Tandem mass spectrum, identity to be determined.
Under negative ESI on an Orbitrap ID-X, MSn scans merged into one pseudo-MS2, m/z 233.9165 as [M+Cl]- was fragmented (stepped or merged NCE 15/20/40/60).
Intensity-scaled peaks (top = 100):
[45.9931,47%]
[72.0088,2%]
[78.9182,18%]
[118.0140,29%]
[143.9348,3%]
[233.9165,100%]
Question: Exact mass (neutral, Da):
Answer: 198.9480
Question: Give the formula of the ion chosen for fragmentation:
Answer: C3H6BrClNO4-
Question: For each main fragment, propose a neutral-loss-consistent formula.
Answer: 118.0140 C3H4NO4-; 78.9182 Br-; 45.9931 NO2-
Question: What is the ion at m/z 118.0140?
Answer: C3H4NO4-
Question: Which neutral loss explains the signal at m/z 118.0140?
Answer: BrClH2
Question: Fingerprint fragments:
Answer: 78.9182 = bromide
Question: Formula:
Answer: C3H6BrNO4
Question: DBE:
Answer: 1
Question: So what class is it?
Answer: Allyl-type 1,3-dipolar organic compounds / Organic nitro compounds
Question: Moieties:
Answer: alcohol; nitro
Question: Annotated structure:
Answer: O=[N+]([O-])C(Br)(CO)CO
Question: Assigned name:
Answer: bronopol
